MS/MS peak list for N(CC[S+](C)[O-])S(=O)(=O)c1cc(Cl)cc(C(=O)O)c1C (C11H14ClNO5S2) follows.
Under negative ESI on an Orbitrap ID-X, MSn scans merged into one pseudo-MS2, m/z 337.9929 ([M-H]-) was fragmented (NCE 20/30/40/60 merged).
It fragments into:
over 30%: 77.0065 / 125.0164 / 139.0318 / 169.9946 / 188.9781 / 230.0043 / 278.9788 / 294.0023
5 to 30%: 48.9751 / 60.9752 / 63.9623 / 64.9701 / 77.9780 / 79.9572 / 91.9806 / 106.0332 / 203.9884 / 337.9920
up to 5%: 166.0426 / 170.9676
